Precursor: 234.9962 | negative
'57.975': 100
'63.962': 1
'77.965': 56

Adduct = [M-H]-
Neutral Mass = 236.0038
Formula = C5H8N4O3S2
Fragments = 77.965 NO2S-
Class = Thiadiazoles
Smiles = CC(=O)N=c1sc(S(N)(=O)=O)nn1C
Name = methazolamide
Instrument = Orbitrap ID-X
Collision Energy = 60% (normalized)
